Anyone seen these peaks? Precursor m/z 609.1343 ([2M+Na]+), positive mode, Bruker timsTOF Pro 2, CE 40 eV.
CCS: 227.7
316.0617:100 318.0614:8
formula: C14H15NO4S
precursor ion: C28H30N2NaO8S2+
